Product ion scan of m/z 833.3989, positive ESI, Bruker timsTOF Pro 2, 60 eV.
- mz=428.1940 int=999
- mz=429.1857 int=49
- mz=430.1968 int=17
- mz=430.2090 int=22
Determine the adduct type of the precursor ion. [2M+Na]+
What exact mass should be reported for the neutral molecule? 405.2052
Suggest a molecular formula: C24H27N3O3
Top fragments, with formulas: 428.1940 C24H27N3NaO3+
